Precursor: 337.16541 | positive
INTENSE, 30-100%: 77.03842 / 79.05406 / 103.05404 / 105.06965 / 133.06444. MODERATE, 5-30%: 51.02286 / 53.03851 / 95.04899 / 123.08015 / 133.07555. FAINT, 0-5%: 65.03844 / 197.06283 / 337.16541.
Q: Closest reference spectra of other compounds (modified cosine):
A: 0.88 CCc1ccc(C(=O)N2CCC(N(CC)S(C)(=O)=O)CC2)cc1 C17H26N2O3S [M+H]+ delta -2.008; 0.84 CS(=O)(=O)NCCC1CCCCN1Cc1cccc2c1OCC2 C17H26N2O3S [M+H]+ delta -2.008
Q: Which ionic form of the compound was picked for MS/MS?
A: [M+H]+
Q: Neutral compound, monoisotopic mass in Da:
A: 336.1586
Q: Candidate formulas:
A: C11H24N6O4S (+0.5 ppm), C19H20N4O2 (-1.5 ppm), C10H22FN8O2P (-1.8 ppm), C18H24O6 (+2.5 ppm), C12H20N10S (-3.5 ppm); 22 CHNOPSFCl formulas within 5 ppm
Q: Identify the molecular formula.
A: C19H20N4O2
Q: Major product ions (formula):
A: 133.06444 C9H9O+; 105.06965 C8H9+; 103.05404 C8H7+; 77.03842 C6H5+; 51.02286 C4H3+
Q: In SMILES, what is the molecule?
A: C1CN(C(=O)c2cc(C)ccc2C)CCN1c1nc2cccnc2o1
Q: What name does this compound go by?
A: 1-(2,5-DIMETHYLBENZOYL)-4-{[1,3]OXAZOLO[5,4-B]PYRIDIN-2-YL}PIPERAZINE
Q: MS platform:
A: Orbitrap ID-X, MSn scans merged into one pseudo-MS2
Q: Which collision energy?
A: merged NCE 20/30/40/60
